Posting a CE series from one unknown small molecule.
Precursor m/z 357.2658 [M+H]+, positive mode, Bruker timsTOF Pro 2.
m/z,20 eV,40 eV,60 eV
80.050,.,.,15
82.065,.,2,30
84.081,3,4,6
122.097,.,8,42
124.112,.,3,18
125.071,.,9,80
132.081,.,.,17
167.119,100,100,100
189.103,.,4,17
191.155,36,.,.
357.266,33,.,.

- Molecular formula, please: C21H32N4O
- Annotated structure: CN(c1ccccc1)C1CCN(C(=O)NCC2CCN(C3CC3)C2)CC1
